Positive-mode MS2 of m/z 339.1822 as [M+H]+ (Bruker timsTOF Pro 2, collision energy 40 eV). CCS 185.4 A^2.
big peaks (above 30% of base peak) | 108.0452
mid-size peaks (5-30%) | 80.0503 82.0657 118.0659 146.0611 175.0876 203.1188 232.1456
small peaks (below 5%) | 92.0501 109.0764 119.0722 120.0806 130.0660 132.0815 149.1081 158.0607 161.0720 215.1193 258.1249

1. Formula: C19H22N4O2
2. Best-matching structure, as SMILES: Cc1cc[nH]c1C(=O)NCC1CC(=O)N(C2CC2)C1c1cccnc1
